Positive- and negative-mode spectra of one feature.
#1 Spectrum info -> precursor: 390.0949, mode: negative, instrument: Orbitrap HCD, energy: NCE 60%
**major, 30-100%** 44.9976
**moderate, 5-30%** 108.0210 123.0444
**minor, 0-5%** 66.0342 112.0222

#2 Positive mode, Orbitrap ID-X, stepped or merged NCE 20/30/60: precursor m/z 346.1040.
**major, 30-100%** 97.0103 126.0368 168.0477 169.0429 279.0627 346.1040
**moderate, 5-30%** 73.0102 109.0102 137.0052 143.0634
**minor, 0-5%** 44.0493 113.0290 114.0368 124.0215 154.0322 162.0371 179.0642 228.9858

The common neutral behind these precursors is 345.0967 from 390.0949 as [M+HCOO]-; 345.0967 from 346.1040 as [M+H]+.
{"formula": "C17H19N3OS2", "fragments": "from the [M+HCOO]- precursor, 112.0222 C5H6NS-", "name": "EiM08-39271", "smiles": "Cc1csc(CCNC(=O)CC(c2ccsc2)n2cccc2)n1"}
